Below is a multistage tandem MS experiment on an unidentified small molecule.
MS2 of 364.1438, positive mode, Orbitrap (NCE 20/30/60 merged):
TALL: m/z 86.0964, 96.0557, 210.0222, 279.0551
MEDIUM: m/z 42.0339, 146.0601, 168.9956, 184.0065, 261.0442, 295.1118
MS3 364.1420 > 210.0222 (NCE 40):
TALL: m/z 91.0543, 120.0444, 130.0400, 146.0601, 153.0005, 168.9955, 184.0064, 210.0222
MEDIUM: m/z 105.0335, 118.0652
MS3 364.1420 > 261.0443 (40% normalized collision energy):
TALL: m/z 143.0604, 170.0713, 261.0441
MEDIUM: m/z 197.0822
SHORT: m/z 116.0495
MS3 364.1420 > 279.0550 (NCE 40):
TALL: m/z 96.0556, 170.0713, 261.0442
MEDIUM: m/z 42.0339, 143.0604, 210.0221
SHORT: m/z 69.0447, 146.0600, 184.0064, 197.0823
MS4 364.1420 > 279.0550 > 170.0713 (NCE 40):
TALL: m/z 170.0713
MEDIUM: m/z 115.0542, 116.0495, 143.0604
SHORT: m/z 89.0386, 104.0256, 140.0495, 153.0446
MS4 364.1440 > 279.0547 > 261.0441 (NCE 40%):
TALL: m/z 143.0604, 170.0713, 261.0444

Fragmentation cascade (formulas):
C16H22N5O3S+ -(C7H14N4)-> C9H8NO3S+
C16H22N5O3S+ -(C5H13NO)-> C11H9N4O2S+
C16H22N5O3S+ -(C5H11N)-> C11H11N4O3S+ -(H2O)-> C11H9N4O2S+
Identify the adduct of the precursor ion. [M+H]+. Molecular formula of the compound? C16H21N5O3S. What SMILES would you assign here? O=C(NCCn1cncn1)c1ccccc1S(=O)(=O)N1CCCCC1.
